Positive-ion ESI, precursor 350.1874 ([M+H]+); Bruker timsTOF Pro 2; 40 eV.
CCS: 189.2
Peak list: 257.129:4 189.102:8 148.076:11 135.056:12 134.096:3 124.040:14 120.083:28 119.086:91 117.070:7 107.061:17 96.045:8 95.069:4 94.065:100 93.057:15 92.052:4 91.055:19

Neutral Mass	349.1790
Precursor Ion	C21H24N3O2+
Fragments	119.086 C9H11+; 107.061 C6H7N2+; 94.065 C6H8N+; 93.057 C6H7N+; 91.055 C7H7+
Diagnostic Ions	91.055 = benzyl/tropylium
Formula	C21H23N3O2
Rdbe	12
Groups	amide; benzene ring; pyridine
Smiles	c1(CN(Cc2cccnc2)C(=O)c2oc(C)nc2C)ccc(CC)cc1
